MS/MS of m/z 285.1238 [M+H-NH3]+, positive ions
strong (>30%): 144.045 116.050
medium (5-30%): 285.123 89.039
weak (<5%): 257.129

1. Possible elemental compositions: C16H19N3O3 (+1.4 ppm), C13H23ClF3NO (+3.5 ppm), C13H26ClF2NS (-3.9 ppm), C11H20ClN7O (+4.3 ppm), C8H24ClN7OS (-6.9 ppm); 31 CHNOPSFCl formulas within 10 ppm
2. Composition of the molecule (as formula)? C16H19N3O3
3. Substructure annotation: amide; benzene ring; indole
4. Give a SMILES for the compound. NC(=O)C1(CNC(=O)c2ccc3cc[nH]c3c2)CCOCC1
5. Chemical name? N-[(4-carbamoyloxan-4-yl)methyl]-1H-indole-6-carboxamide
6. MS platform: Bruker timsTOF Pro 2
7. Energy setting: 20/40/60 eV combined
8. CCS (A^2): 165.8
